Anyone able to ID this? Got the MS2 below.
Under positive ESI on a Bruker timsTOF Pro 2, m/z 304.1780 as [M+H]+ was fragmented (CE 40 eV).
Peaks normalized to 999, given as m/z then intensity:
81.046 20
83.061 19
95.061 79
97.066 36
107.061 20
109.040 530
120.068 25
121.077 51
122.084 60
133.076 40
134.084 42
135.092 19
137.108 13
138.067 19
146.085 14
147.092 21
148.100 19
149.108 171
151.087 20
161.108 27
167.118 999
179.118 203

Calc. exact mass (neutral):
303.1695
Give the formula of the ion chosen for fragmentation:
C15H22N5O2+
Top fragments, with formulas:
179.118 C10H15N2O+, 167.118 C9H15N2O+, 109.040 C5H5N2O+
Which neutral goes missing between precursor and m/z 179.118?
C5H7N3O
Neutral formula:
C15H21N5O2
Which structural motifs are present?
amide, imidazole
Structure, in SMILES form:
Cc1nc(C(=O)NCC2CCCOC2c2nccn2C)c[nH]1
Give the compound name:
2-methyl-N-{[(2R,3S)-2-(1-methyl-1H-imidazol-2-yl)oxan-3-yl]methyl}-1H-imidazole-4-carboxamide
